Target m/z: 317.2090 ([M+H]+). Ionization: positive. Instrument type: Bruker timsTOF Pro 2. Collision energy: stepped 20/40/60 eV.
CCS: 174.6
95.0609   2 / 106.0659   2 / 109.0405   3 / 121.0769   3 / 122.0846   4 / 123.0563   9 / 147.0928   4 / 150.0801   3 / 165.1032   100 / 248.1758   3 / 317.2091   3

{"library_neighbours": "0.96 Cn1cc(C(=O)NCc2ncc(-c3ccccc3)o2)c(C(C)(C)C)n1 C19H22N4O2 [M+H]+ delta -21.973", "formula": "C16H24N6O", "rdbe": "8", "name": "1-(3-tert-butyl-1-methyl-1H-pyrazole-4-carbonyl)-3-(1H-1,2,3-triazol-1-yl)piperidine", "smiles": "Cn1cc(C(=O)N2CCCC(n3ccnn3)C2)c(C(C)(C)C)n1"}
